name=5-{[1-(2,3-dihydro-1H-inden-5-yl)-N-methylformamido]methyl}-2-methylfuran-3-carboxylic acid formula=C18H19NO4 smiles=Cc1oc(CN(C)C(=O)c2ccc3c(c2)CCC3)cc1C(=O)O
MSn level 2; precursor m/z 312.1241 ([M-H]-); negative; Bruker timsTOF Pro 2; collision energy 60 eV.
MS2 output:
107.0376 (I=9)  108.0447 (I=8)  117.0707 (I=100)  119.0490 (I=11)  133.0629 (I=9)  142.0682 (I=9)  167.0861 (I=7)  174.0931 (I=14)  184.0763 (I=9)  186.0911 (I=8)  193.0655 (I=4)  197.0978 (I=6)  225.0807 (I=8)
CCS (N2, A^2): 203.8
